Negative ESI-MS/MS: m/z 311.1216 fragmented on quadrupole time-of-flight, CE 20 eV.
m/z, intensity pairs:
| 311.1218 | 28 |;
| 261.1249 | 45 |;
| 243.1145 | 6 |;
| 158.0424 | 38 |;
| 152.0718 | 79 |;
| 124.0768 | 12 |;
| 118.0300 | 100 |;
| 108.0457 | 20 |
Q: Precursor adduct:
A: [M-H]-
Q: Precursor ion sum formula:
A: C15H17F2N2O3-
Q: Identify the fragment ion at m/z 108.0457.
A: C6H6NO-
Q: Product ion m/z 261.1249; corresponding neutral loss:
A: CF2
Q: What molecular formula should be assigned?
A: C15H18F2N2O3
Q: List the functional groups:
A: amide, benzene ring
Q: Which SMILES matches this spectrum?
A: O=C(CCCNC(=O)C1CC1)Nc1ccccc1OC(F)F
